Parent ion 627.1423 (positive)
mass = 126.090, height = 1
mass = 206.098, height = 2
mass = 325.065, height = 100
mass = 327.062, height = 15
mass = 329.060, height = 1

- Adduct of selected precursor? [2M+Na]+
- Neutral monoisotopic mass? 302.0759
- Formula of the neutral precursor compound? C12H18N2O3S2
- Label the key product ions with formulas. 325.065 C12H18N2NaO3S2+
- Putative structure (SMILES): C1CC(=O)N(CCCNS(=O)(=O)c2ccc(C)s2)C1
- Instrument: Bruker timsTOF Pro 2
- Which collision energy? 60 eV
- CCS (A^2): 241.2
